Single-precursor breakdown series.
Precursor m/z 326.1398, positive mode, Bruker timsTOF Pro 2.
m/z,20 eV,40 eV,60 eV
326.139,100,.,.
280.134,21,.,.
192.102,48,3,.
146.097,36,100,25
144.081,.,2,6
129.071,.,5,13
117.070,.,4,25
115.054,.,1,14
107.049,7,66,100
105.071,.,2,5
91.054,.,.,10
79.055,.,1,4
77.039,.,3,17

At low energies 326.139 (C19H20NO4+) dominates the spectrum; 107.049 (C7H7O+) does so at high energies.
adduct	[M+H]+
fragments	280.134 C18H18NO2+, 192.102 C11H14NO2+, 146.097 C10H12N+, 129.071 C10H9+, 117.070 C9H9+, 115.054 C9H7+, 107.049 C7H7O+, 77.039 C6H5+
formula	C19H19NO4
smiles	O=C(Cc1ccc(O)cc1)N1CCC(C(=O)O)(c2ccccc2)C1
